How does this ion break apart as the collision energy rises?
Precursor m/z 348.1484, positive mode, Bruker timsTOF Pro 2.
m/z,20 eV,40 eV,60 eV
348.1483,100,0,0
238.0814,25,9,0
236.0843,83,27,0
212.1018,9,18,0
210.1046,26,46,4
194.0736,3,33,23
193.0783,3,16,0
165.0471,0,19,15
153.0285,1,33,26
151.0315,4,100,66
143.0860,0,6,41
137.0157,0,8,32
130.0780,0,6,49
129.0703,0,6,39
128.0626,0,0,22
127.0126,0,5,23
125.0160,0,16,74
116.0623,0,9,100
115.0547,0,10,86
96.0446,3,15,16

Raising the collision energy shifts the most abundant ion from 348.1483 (C18H23ClN3O2+) to 116.0623 (C9H8+).
Ionization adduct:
[M+H]+
Which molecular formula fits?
C18H22ClN3O2
Give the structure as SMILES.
Cc1cc(CNC(=O)N2CCC(C)(c3ccc(Cl)cc3)CC2)on1
